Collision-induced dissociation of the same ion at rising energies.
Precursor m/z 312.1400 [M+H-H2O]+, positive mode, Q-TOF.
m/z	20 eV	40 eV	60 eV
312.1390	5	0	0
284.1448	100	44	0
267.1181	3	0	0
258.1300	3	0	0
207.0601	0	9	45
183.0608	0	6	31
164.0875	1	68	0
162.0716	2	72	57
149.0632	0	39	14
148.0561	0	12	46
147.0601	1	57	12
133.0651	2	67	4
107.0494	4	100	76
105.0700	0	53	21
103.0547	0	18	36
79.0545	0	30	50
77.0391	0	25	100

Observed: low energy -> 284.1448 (C18H19FNO+) base peak; high energy -> 77.0391 (C6H5+) base peak.
Top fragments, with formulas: 284.1448 C18H19FNO+; 164.0875 C10H11FN+; 162.0716 C10H9FN+; 149.0632 C9H8FN+; 148.0561 C9H7FN+; 133.0651 C9H9O+; 107.0494 C7H7O+; 105.0700 C8H9+. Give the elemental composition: C19H20FNO3. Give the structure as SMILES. O=C(NC1(c2ccc(F)cc2)CC1)C(C)Oc1cccc(CO)c1.
